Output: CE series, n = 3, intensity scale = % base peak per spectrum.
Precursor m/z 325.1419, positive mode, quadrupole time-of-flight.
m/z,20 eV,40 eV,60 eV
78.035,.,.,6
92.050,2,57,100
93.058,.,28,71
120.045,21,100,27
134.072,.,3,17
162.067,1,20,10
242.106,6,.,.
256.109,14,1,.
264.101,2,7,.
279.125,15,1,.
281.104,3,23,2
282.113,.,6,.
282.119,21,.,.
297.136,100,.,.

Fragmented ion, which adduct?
[M+H]+
What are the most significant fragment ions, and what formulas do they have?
120.045 C7H6NO+, 93.058 C6H7N+, 92.050 C6H6N+
Composition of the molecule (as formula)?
C16H16N6O2
Structure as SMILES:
c1(C)ccc(C(=O)Nc2ccc(OC)c(-n3nnnc3C)c2)cn1
State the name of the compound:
N-[4-methoxy-3-(5-methyl-1H-1,2,3,4-tetrazol-1-yl)phenyl]-6-methylpyridine-3-carboxamide
